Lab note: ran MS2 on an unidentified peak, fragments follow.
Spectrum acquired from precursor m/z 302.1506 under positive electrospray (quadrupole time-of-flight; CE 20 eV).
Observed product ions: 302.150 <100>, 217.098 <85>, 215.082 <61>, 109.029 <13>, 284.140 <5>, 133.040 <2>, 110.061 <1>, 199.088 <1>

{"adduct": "[M+H]+", "formula": "C16H19N3O3", "smiles": "Cc1ccoc1C(=O)Nc1ccc(CN2CCOCC2)cn1", "name": "3-methyl-N-{5-[(morpholin-4-yl)methyl]pyridin-2-yl}furan-2-carboxamide"}
